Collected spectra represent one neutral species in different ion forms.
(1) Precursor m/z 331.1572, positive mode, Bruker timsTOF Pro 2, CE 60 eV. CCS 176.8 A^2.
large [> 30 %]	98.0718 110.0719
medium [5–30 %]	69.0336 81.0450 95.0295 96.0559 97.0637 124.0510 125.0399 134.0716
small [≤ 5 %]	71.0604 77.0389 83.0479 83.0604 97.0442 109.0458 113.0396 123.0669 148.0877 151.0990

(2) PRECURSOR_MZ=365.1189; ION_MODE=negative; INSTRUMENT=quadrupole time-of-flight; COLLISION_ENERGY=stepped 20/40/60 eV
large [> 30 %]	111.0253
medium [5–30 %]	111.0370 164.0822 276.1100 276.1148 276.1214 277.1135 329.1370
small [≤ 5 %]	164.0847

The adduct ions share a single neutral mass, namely 330.1499 from 331.1572 as [M+H]+; 330.1495 from 365.1189 as [M+Cl]-.
1. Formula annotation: C17H19FN4O2
2. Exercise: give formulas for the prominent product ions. from the [M+Cl]- precursor, 276.1148 C14H15FN3O2-; 164.0822 C8H10N3O-; 111.0253 C6H4FO-
3. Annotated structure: C(CC#N)n1nc(C)cc1NC(=O)CCCOc1cccc(F)c1
